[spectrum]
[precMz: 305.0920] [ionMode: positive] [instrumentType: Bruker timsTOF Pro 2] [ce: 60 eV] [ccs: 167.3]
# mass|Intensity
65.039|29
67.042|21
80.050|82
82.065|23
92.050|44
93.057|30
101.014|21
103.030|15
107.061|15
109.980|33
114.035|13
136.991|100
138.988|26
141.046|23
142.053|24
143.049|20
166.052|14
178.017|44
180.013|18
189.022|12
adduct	[M+H]+
formula	C13H13ClN6O
smiles	c1nc(N2CC(OC)C(c3c[nH]nn3)C2)c(Cl)cc1C#N
